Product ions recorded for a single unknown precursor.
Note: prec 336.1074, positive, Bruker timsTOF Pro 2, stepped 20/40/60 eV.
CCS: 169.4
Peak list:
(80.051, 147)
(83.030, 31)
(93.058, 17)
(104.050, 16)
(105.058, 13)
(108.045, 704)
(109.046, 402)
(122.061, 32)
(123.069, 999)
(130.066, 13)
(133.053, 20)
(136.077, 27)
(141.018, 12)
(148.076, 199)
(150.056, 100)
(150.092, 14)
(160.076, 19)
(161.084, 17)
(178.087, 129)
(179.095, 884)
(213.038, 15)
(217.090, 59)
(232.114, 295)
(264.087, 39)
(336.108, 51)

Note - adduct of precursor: [M+H]+. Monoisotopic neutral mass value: 335.0991. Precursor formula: C17H19FNO3S+. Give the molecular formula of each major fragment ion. 264.087 C14H15FNOS+, 109.046 C7H6F+. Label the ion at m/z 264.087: C14H15FNOS+. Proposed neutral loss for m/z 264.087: C3H4O2. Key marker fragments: 109.046 = fluorobenzyl. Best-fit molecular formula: C17H18FNO3S. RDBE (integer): 9. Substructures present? amide, methoxy, benzene ring, aryl fluoride. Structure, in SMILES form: O=C(Nc1ccccc1OC)C(C)S(=O)Cc1cccc(F)c1.
